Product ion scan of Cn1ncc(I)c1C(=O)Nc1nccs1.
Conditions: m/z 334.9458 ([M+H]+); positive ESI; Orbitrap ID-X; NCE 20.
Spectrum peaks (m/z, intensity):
strong (>30%): 126.9958 234.9364 334.9457
medium (5-30%): 208.0414 208.9572 316.9356
weak (<5%): 109.0396 175.0613
